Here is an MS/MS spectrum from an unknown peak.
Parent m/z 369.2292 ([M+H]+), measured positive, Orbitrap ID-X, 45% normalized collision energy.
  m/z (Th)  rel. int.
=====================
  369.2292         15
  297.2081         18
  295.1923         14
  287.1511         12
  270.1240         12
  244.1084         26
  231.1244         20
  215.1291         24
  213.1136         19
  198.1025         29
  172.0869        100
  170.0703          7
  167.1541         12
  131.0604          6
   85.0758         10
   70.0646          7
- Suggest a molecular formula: C21H28N4O2
- What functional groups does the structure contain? ester; tertiary amine; aniline nitrogen; benzene ring; piperazine; pyrimidine
- Tentative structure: CCOC(=O)c1nc(N2CCN(C3CCCCC3)CC2)c2ccccc2n1
